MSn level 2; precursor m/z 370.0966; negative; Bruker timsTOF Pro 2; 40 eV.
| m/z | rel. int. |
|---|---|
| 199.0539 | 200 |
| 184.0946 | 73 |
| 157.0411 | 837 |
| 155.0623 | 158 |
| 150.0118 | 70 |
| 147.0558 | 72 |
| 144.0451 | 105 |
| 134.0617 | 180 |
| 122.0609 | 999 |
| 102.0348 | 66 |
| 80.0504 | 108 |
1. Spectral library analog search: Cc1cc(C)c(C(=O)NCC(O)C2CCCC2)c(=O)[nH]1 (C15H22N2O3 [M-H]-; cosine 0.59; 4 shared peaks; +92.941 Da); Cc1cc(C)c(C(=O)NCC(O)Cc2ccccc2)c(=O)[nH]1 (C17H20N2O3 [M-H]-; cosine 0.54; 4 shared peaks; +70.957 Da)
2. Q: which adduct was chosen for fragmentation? [M-H]-
3. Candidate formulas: C19H18ClN3O3 (+0.6 ppm), C15H19F2N5S2 (-3.0 ppm), C13H16F2N7O2P (-8.7 ppm), C9H21ClF3N5O3S (+8.9 ppm), C13H25NO7S2 (-9.1 ppm); 113 CHNOPSFCl formulas within 10 ppm
4. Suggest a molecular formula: C19H18ClN3O3
5. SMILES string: Cc1cc(C)c(CNC(=O)c2c(-c3ccccc3Cl)noc2C)c(=O)[nH]1
